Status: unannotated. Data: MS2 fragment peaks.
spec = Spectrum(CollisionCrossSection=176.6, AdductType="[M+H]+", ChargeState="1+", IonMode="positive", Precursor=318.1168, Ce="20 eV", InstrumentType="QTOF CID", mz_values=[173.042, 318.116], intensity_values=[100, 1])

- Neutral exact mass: 317.1086
- Best-matching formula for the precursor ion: C17H20NO3S+
- Which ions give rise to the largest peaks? 173.042 C11H9S+
- Peak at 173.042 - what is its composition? C11H9S+
- Which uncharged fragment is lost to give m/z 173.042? C6H11NO3
- Best-fit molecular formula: C17H19NO3S
- Note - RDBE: 9
- Functional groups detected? ester, alcohol, methoxy, tertiary amine, benzene ring, pyrrolidine, thiophene
- Putative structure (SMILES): COC(=O)C1CC(O)CN1Cc1cc(-c2ccccc2)cs1
